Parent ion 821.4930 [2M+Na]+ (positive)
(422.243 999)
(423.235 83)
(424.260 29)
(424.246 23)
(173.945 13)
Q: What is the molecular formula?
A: C23H33N3O3
Q: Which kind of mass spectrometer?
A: Bruker timsTOF Pro 2
Q: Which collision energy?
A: 20 eV
Q: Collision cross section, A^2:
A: 284.9
